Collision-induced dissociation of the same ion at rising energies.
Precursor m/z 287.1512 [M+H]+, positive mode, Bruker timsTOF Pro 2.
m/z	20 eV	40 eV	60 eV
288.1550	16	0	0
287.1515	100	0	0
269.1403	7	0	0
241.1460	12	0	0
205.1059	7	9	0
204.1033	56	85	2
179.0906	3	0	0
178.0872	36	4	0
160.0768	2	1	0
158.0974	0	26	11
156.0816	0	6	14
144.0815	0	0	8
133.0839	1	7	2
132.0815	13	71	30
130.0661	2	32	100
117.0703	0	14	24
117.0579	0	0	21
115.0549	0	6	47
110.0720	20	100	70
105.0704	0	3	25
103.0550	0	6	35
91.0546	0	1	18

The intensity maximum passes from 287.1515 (C15H19N4O2+) at low energy to 130.0661 (C9H8N+) at high energy.
fragments: 241.1460 C14H17N4+, 204.1033 C12H14NO2+, 178.0872 C10H12NO2+, 158.0974 C11H12N+, 156.0816 C11H10N+, 132.0815 C9H10N+, 130.0661 C9H8N+, 117.0703 C9H9+
formula: C15H18N4O2
smiles: Cc1n[nH]c(C(C)N2Cc3ccccc3C(C(=O)O)C2)n1
